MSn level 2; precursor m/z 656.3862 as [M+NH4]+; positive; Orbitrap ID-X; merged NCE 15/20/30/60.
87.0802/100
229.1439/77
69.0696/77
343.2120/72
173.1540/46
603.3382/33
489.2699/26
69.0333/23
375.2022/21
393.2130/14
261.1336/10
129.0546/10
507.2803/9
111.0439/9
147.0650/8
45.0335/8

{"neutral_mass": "638.3514", "formula": "C30H54O14", "fragments": "229.1439 C12H21O4+; 87.0802 C5H11O+; 69.0696 C5H9+", "rdbe": "4", "smiles": "CCC(C)C(O)C(=O)OC(C(=O)OC(C(=O)OC(C(=O)OCC(O)C(O)C(O)C(O)CO)C(C)CC)C(C)CC)C(C)CC"}
